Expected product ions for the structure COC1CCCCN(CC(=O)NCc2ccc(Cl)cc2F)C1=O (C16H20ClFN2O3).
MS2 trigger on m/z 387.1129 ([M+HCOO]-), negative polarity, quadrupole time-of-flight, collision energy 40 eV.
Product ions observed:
142.086/100
214.041/49
217.120/5
263.092/5
